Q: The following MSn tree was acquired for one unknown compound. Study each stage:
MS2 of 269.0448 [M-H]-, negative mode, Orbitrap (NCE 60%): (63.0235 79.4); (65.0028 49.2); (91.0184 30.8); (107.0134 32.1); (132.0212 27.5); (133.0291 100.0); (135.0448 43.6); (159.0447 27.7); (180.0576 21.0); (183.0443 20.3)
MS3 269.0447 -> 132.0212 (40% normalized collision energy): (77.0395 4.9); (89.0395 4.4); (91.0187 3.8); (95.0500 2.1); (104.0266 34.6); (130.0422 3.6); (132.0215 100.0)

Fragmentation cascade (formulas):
C15H9O5- -(C7H5O3)-> C8H4O2-
Formula	C15H10O5
Np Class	Shikimates and Phenylpropanoids / Isoflavonoids
Smiles	O=c1c(-c2ccc(O)cc2)coc2cc(O)cc(O)c12
Name	genistein
Reported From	Glycine max, Trifolium pratense, Lupinus albus, Styphnolobium japonicum, among others
